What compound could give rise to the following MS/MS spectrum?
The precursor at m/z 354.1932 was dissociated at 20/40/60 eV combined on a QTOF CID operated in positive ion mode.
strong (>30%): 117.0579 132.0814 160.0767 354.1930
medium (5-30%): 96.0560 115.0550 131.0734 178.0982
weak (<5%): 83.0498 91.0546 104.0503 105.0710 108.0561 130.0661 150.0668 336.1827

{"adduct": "[M+H]+", "formula": "C19H23N5O2", "smiles": "Cc1nc(C2CC2)ccc1C(=O)NC1CCOCC1Nc1ccncn1", "name": "6-cyclopropyl-2-methyl-N-[(3S,4S)-3-[(pyrimidin-4-yl)amino]oxan-4-yl]pyridine-3-carboxamide"}
